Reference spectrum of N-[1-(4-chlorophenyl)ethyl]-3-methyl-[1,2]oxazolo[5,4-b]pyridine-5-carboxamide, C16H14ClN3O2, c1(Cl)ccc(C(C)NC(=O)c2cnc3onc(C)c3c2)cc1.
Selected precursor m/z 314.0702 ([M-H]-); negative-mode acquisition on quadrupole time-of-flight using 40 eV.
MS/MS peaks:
[89.0141 8](C5HN2-) [90.0224 4](C5H2N2-) [91.0059 10] [91.0297 3](C5H3N2-) [106.0169 2] [106.0304 4] [111.0008 10](C6H4Cl-) [118.0177 100] [133.0403 5](C7H5N2O-) [134.0120 21] [135.0199 8] [146.0111 7] [164.9982 2](C8H4ClNO-) [284.0234 24](C14H7ClN3O2-)
